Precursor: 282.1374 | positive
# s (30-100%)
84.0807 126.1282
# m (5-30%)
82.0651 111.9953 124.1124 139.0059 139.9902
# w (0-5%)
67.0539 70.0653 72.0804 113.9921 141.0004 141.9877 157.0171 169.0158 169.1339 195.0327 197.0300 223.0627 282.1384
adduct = [M+H]+
formula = C14H20ClN3O
fragments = 195.0327 C9H8ClN2O+; 139.9902 C6H3ClNO+; 139.0059 C6H4ClN2+; 126.1282 C8H16N+; 124.1124 C8H14N+; 111.9953 C5H3ClN+; 84.0807 C5H10N+; 82.0651 C5H8N+
smiles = CC(C)N1CCC(NC(=O)c2cc(Cl)ccn2)CC1
instrument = Bruker timsTOF Pro 2
collision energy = 40 eV
ccs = 165.3
